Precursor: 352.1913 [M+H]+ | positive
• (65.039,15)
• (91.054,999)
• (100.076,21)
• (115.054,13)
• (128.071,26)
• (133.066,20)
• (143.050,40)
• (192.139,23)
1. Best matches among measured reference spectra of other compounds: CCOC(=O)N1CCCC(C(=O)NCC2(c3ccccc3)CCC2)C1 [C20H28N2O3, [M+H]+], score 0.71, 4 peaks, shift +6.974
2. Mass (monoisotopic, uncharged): 351.1834
3. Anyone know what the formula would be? C22H25NO3
4. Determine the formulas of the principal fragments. 143.050 C10H7O+; 91.054 C7H7+
5. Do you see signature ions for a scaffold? 91.054 = benzyl/tropylium
6. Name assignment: 2-{3-[(benzyloxy)methyl]pyrrolidine-1-carbonyl}-2,3-dihydro-1H-inden-2-ol
7. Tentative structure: O=C(N1CCC(COCc2ccccc2)C1)C1(O)Cc2ccccc2C1
8. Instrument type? Bruker timsTOF Pro 2
9. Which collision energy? 40 eV
10. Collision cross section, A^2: 179.8
